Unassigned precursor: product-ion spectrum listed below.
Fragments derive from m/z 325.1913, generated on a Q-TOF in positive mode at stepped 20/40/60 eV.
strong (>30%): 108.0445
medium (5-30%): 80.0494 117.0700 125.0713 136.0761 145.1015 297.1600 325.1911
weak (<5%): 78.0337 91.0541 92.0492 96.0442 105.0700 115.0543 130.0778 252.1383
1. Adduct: [M+H]+
2. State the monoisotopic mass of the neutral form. 324.1838
3. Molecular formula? C20H24N2O2
4. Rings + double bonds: 10
5. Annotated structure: CCOc1ncccc1CNC(=O)Cc1ccc2c(c1)CCCC2
